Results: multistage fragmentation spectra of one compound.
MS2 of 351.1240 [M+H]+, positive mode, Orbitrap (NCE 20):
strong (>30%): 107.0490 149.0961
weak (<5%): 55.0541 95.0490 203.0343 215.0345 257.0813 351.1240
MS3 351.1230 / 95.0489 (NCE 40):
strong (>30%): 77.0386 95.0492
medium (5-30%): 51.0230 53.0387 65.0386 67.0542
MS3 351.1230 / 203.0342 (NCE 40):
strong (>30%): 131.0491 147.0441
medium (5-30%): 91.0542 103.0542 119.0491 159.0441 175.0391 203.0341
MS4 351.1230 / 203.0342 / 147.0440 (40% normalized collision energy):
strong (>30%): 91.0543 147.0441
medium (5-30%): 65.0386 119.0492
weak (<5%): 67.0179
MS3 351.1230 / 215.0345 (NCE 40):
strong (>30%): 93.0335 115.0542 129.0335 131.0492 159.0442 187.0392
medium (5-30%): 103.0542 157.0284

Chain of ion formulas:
C21H19O5+, minus C15H12O4 gives C6H7O+
C21H19O5+, minus C10H12O gives C11H7O4+, minus C2O2 gives C9H7O2+
C21H19O5+, minus C9H12O gives C12H7O4+
1. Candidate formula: C21H18O5
2. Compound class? Coumarins and derivatives / Furanocoumarins
3. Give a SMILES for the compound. O=c1ccc2c(OCCCCOc3ccccc3)c3ccoc3cc2o1
4. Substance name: 5-(4-Phenoxybutoxy)psoralen
